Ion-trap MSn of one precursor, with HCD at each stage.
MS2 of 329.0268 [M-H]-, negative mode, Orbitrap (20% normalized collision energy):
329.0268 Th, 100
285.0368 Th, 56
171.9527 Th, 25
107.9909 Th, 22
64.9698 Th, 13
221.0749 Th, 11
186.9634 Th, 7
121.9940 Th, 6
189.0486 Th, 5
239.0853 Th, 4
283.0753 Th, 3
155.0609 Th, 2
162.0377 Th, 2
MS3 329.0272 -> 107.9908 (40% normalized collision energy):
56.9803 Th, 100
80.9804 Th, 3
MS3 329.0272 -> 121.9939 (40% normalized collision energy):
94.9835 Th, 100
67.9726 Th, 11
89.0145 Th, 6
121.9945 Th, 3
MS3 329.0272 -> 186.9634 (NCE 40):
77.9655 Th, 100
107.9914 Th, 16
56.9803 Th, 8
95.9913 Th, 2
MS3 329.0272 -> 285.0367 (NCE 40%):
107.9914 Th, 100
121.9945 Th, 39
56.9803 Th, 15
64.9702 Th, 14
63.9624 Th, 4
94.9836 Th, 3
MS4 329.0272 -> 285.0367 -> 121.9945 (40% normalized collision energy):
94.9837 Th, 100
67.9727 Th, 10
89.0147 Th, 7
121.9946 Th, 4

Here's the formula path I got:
C12H13N2O5S2- -(C7H11NO5S)-> C5H2NS-
C12H13N2O5S2- -(C7H10O3)-> C5H3N2O2S2-
C12H13N2O5S2- -(CO2)-> C11H13N2O3S2-
- Best-fit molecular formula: C12H14N2O5S2
- Predicted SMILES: COC1(C(=O)O)CCN(S(=O)(=O)c2ccc(C#N)s2)CC1
